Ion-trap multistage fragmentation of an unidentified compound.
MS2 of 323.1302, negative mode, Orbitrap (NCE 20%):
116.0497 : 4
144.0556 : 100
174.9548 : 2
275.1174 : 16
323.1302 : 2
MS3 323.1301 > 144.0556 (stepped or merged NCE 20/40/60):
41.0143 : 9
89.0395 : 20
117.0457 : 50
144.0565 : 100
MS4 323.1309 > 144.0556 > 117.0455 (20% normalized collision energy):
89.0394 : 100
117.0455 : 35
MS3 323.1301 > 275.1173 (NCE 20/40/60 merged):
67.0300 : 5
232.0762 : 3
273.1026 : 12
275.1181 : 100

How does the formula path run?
C18H16FN4O- -(C10H10FNO)-> C8H6N3- -(CHN)-> C7H5N2-
C18H16FN4O- -(FHN2)-> C18H15N2O-
adduct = [M-H]-
formula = C18H17FN4O
smiles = Cc1cccc(C(=O)NCCn2cc(-c3ccccc3)nn2)c1F
